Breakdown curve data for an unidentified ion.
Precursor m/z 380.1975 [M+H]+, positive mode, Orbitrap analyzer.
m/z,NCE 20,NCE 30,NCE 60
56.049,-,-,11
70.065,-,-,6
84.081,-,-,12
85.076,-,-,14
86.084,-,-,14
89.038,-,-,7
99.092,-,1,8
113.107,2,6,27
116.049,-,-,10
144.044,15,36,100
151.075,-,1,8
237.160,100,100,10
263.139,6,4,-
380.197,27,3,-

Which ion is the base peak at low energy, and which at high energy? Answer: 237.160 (C13H21N2O2+) and 144.044 (C9H6NO+), respectively.
{"fragments": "237.160 C13H21N2O2+; 144.044 C9H6NO+; 113.107 C6H13N2+; 86.084 C4H10N2+; 85.076 C4H9N2+; 84.081 C5H10N+; 56.049 C3H6N+", "formula": "C22H25N3O3", "smiles": "COc1ccc(OCCN2CCN(C(=O)c3cc4ccccc4[nH]3)CC2)cc1"}
